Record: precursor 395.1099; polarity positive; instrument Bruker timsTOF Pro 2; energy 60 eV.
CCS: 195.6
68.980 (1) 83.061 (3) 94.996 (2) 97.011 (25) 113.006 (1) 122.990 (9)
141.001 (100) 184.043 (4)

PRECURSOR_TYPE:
[M+H]+
Formula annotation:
C18H22N2O4S2
Fragment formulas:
141.001 C6H5O2S+; 122.990 C6H3OS+; 97.011 C5H5S+
Please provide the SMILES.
Cc1ccc(S(=O)(=O)N2CCN(Cc3csc(C(=O)O)c3)CC2)cc1C
